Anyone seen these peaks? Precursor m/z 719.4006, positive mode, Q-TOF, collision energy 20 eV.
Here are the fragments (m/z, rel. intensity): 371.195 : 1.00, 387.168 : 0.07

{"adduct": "[2M+Na]+", "neutral_mass": "348.2049", "formula": "C19H28N2O4", "fragments": "371.195 C19H28N2NaO4+"}
